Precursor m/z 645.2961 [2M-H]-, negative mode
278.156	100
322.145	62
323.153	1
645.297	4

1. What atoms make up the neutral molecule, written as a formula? C20H21NO3
2. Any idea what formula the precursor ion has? C40H41N2O6-
3. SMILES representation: CC(C(=O)O)c1cccc(NC(=O)CC2CCc3ccccc32)c1
4. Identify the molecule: 2-{3-[2-(2,3-dihydro-1H-inden-1-yl)acetamido]phenyl}propanoic acid
5. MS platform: Bruker timsTOF Pro 2
6. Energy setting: 20 eV
7. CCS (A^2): 248.4
